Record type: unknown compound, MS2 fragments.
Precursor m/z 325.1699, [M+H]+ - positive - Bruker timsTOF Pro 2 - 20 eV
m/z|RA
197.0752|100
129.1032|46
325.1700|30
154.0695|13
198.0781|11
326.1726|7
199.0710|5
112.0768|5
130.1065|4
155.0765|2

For [M+H]+ the neutral molecule weighs 325.1699 - 1.0073 = 324.1626.
Taking C15H24N4O2S from the 32 candidates at 10 ppm (+1.9 ppm error, RDBE 6).
Subformula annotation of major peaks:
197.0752 C9H13N2OS+, loss of C6H12N2O
154.0695 C8H12NS+, loss of C7H13N3O2
129.1032 C6H13N2O+, loss of C9H12N2OS
112.0768 C6H10NO+, loss of C9H15N3OS
The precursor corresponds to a C15H24N4O2S species with structure CC(C)(C)c1nc(CNC(=O)N2CCC(C(N)=O)CC2)cs1.
